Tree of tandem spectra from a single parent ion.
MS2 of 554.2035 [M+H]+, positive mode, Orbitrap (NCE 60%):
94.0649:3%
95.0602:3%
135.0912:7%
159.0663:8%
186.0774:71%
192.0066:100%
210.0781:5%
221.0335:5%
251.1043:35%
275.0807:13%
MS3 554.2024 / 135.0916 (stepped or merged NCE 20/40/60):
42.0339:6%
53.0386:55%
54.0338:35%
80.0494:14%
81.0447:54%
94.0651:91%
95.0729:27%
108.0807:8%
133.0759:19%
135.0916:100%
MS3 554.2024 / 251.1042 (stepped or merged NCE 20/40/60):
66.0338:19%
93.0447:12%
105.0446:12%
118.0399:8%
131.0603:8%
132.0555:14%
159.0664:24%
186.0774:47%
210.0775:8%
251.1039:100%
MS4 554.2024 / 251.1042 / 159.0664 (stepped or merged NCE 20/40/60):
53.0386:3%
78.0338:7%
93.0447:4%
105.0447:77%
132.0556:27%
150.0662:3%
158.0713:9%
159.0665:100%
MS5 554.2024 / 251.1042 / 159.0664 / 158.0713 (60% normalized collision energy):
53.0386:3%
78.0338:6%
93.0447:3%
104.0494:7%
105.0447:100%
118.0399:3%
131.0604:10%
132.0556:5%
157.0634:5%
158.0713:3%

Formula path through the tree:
C26H24F4N9O+, minus C18H13F4N7O gives C8H11N2+
Question: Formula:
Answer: C26H23F4N9O
Question: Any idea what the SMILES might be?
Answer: n1cnc2[nH]ccc2c1-c1cnn(C2(CC#N)CN(C3CCN(C(=O)c4ccnc(C(F)(F)F)c4F)CC3)C2)c1
Question: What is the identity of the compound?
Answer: Itacitinib
